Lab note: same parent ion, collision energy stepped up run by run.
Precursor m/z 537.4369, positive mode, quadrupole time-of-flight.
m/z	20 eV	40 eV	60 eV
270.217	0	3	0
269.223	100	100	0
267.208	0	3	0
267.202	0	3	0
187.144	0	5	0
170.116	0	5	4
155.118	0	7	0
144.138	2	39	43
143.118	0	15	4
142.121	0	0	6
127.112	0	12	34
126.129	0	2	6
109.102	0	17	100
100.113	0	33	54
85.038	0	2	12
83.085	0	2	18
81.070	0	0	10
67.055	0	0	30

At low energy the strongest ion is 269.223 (C15H29N2O2+), but at high energy 109.102 (C8H13+) outgrows it.
Adduct: [2M+H]+
Formula: C15H28N2O2
Smiles: CCC1(CNC(=O)NCC2CCOC2C(C)C)CC1
